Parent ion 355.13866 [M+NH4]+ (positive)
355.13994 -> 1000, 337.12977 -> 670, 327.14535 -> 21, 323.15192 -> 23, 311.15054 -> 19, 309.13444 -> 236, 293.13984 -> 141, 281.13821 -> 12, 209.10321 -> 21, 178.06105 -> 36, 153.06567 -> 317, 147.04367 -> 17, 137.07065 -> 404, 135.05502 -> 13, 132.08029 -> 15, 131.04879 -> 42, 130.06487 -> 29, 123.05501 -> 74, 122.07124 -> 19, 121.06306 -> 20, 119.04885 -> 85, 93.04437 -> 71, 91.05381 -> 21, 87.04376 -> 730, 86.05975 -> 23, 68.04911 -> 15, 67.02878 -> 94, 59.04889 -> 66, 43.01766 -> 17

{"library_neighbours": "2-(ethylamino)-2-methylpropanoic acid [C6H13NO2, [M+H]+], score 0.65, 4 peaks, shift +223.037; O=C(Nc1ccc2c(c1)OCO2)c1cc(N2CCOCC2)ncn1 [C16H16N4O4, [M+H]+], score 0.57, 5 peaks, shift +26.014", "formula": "C16H14F3N3O2", "smiles": "CC(C(=O)N1Cc2ccccc2C1)n1nc(C(F)(F)F)ccc1=O", "instrument": "Orbitrap ID-X", "collision_energy": "NCE 20/45/60 merged"}
